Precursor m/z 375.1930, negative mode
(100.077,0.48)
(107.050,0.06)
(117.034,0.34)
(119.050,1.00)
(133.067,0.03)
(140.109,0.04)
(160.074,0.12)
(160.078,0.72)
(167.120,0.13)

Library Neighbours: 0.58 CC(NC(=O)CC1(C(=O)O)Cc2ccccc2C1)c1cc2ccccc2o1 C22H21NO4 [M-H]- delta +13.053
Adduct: [M+HCOO]-
Neutral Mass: 330.1943
Formula: C19H26N2O3
Smiles: CC(NC(=O)CCCNC(=O)C(C)(C)C)c1cc2ccccc2o1
Instrument: Bruker timsTOF Pro 2
Collision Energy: 60 eV
Ccs: 197.2
